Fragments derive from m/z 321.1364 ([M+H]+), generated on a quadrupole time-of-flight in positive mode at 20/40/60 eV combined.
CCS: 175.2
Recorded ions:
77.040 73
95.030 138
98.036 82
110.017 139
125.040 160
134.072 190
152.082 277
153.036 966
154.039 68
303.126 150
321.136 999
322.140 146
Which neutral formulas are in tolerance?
C17H21ClN2O2 (-0.1 ppm), C8H23ClFN6O2P (-0.4 ppm), C15H17FN4O3 (+2.0 ppm); 49 CHNOPSFCl formulas within 10 ppm
Anyone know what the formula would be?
C15H17FN4O3
MS2 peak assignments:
303.126 C15H16FN4O2+, 153.036 C8H6FO2+, 125.040 C7H6FO+, 95.030 C6H4F+
Which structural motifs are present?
amide, methoxy, benzene ring, aryl fluoride
Please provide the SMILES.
COc1cccc(C(=O)NCC2CCC(c3ncn[nH]3)O2)c1F
